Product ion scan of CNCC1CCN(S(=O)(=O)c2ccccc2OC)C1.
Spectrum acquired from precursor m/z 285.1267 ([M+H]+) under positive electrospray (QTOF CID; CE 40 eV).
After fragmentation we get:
m/z	intensité	attribution
68.050	2.4	C4H6N+
77.039	100.0	C6H5+
79.054	38.8	C6H7+
82.066	19.6	C5H8N+
83.073	9.9	C5H9N+
84.081	3.3	C5H10N+
95.050	12.1	C6H7O+
96.081	6.9	C6H10N+
98.097	2.5	C6H12N+
123.044	28.6
171.012	76.9	C7H7O3S+
CCS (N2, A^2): 162.0
